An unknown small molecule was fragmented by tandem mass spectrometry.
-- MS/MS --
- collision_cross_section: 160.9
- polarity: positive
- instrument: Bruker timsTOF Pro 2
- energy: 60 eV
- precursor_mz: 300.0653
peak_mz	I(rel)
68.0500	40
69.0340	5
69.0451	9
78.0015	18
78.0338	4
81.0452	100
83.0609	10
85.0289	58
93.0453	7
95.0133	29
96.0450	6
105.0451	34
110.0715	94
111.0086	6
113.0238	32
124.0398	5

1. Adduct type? [M+H]+
2. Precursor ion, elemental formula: C11H14N3O5S+
3. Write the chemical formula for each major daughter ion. 113.0238 C5H5O3+; 110.0715 C5H8N3+; 95.0133 C5H3O2+; 85.0289 C4H5O2+; 81.0452 C4H5N2+
4. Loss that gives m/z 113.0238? C6H9N3O2S
5. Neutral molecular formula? C11H13N3O5S
6. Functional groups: ester; methoxy; sulfonamide; furan; pyrazole
7. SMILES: COC(=O)c1ccc(S(=O)(=O)N(C)Cc2cn[nH]c2)o1
